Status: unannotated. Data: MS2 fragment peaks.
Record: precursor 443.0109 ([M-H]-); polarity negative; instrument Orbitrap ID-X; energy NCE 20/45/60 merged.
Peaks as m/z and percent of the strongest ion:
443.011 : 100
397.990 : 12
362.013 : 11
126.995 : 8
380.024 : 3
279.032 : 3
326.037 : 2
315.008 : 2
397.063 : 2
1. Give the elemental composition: C22H15Cl3N2O2
2. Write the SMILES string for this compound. Cc1cc(C(C#N)c2ccc(Cl)cc2)c(Cl)cc1NC(=O)c1cc(Cl)ccc1O
3. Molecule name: ZT-1a
